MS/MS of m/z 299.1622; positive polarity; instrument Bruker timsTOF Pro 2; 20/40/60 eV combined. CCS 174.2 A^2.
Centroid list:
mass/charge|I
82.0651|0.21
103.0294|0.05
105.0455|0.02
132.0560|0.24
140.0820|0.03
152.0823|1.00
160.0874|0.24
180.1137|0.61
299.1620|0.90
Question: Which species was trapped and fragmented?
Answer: [M+H]+
Question: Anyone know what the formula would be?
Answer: C15H18N6O
Question: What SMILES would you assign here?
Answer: C1CCn2c(nn(CCCNc3ccc(C#N)cn3)c2=O)C1
